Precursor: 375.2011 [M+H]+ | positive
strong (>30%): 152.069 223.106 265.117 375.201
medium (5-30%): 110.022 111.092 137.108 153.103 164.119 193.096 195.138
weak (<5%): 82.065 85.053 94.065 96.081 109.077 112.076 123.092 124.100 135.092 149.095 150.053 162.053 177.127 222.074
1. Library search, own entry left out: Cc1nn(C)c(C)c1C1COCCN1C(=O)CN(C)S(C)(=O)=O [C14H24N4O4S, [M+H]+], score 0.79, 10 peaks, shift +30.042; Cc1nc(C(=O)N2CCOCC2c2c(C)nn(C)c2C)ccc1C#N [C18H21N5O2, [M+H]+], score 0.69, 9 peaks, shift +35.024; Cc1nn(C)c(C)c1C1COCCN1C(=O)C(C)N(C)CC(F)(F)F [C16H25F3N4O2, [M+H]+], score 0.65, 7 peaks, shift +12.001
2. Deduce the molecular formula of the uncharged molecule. C17H25F3N4O2
3. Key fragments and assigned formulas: 265.117 C11H16F3N2O2+; 223.106 C9H14F3N2O+; 193.096 C8H12F3N2+; 152.069 C6H9F3N+; 112.076 C6H10NO+; 111.092 C6H11N2+; 110.022 C3H3F3N+
4. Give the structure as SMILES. Cc1nn(C)c(C)c1C1COCCN1C1CCCN(CC(F)(F)F)C1=O
5. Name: 1-(2,2,2-trifluoroethyl)-3-[3-(1,3,5-trimethyl-1H-pyrazol-4-yl)morpholin-4-yl]piperidin-2-one
6. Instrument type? Bruker timsTOF Pro 2
7. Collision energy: 20/40/60 eV combined
8. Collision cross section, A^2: 181.8
